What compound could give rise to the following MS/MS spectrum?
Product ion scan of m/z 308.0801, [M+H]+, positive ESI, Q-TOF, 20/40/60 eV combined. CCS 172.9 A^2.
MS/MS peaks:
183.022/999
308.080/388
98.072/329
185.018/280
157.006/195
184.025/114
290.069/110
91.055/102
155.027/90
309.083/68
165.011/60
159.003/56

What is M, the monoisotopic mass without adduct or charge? 307.0724
Which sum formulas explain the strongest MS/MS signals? 290.069 C14H13ClN3O2+; 183.022 C9H8ClO2+; 165.011 C9H6ClO+; 157.006 C7H6ClO2+; 155.027 C8H8ClO+; 98.072 C4H8N3+; 91.055 C7H7+
What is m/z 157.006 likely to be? C7H6ClO2+
Anyone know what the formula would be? C14H14ClN3O3
RDBE: 9
Annotated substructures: amide; benzene ring; pyrazole; aryl chloride
Proposed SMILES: Cn1ccc(NC(=O)Cc2cc(Cl)c3c(c2)OCCO3)n1
